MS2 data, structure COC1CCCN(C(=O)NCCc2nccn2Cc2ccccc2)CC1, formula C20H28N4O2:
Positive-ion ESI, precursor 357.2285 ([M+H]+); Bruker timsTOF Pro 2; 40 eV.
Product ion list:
228.114	48
130.123	5
98.097	5
91.055	100
Ion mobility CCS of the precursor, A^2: 189.3
